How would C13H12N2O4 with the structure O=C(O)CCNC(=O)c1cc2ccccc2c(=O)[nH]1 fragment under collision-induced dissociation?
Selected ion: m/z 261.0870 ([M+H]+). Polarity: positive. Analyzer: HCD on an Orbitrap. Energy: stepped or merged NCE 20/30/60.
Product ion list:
**Faint, ≤ 5 %** 135.0440, 225.0662 [C13H9N2O2+]
**Moderate, 5–30 %** 55.0177 [C3H3O+], 117.0333, 171.0554 [C10H7N2O+], 189.0659 [C10H9N2O2+], 226.0501 [C13H8NO3+], 261.0870 [C13H13N2O4+]
**Intense, > 30 %** 89.0383, 144.0443 [C9H6NO+], 162.0549, 190.0498, 201.0659 [C11H9N2O2+], 243.0767 [C13H11N2O3+]
